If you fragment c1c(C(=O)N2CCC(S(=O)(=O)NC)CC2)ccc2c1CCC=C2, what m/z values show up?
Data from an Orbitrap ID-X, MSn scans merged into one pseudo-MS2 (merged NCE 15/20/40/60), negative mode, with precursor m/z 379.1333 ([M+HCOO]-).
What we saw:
**high** 333.1280 / 93.9968 / 64.9702 / 63.9624
**mid** 44.9978
**low** 92.9891
